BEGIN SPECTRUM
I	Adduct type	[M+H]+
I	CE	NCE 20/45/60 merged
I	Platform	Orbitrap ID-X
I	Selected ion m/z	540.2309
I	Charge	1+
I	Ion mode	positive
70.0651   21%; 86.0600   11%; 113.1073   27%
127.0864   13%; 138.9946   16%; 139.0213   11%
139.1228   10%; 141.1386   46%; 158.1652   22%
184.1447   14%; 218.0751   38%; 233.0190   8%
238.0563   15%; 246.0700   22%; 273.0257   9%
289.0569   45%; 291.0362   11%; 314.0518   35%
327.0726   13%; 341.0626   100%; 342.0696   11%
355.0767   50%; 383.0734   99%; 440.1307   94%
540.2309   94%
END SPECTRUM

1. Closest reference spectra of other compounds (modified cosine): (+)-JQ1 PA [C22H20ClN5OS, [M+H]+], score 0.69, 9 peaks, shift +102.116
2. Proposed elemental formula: C27H34ClN7OS
3. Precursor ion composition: C27H35ClN7OS+
4. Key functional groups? amide, tertiary amine, benzene ring, piperazine, thiophene, aryl chloride
5. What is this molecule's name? JQ-35, (S)-
6. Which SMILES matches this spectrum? Cc1sc2c(c1C)C(c1ccc(Cl)cc1)=NC(CC(=O)NCCCN1CCN(C)CC1)c1nnc(C)n1-2
